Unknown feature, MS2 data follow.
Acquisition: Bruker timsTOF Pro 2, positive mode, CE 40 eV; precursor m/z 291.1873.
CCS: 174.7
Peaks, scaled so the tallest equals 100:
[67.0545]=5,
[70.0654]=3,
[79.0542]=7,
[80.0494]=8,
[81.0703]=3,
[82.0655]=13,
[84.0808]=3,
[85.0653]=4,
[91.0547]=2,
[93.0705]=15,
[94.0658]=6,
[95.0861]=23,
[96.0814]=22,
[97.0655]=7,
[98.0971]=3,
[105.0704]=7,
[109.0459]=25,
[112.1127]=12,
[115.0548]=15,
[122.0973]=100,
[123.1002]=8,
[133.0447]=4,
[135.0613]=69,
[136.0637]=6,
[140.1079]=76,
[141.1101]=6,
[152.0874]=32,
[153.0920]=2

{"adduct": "[M+H]+", "formula": "C17H23FN2O", "smiles": "O=C(CCC1CCNCC1)NC1CC1c1cccc(F)c1"}
